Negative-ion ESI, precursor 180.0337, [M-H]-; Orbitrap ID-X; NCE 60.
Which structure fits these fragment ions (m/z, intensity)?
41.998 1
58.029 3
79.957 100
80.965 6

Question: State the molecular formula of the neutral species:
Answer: C5H11NO4S
Question: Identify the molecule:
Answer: Acamprosate
Question: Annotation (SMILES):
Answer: CC(=O)NCCCS(=O)(=O)O
